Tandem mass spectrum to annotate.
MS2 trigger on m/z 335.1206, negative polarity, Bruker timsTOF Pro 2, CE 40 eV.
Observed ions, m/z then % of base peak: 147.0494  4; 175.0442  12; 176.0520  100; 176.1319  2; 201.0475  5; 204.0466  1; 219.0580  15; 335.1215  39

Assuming [M-H]-, subtracting the adduct gives 335.1206 + 1.0073 = 336.1279 Da for the neutral.
62 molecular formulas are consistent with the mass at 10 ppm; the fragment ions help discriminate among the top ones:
C12H19ClF2N6O +0.5 ppm, 100%
C13H17FN8S -0.6 ppm, 100%
C20H17FN2O2 +1.4 ppm, 100%
C17H18F2N2O3 -2.0 ppm, 100%
C8H20F3N6O3P -2.3 ppm, 100%
No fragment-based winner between C20H17FN2O2 and C13H17FN8S; C20H17FN2O2 is assigned (+1.4 ppm, RDBE 13).
Interpretation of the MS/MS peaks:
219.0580 C11H8FN2O2-, loss of C9H8
201.0475 C11H6FN2O-, loss of C9H10O
176.0520 C10H7FNO-, loss of C10H9NO
175.0442 C10H6FNO-, loss of C10H10NO
147.0494 C9H6FN-, loss of C11H10NO2
Fragment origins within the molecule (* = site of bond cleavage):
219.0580 *NC(=O)c1c[nH]c2c(C)cc(F)cc2c1=O
176.0520 *c1c[nH]c2c(C)cc(F)cc2c1=O
175.0442 *c1c[nH]c2c(C)cc(F)cc2c1=O
Confirmed: Cc1cc(F)cc2c(=O)c(C(=O)NC3CCc4ccccc43)c[nH]c12 (C20H17FN2O2).
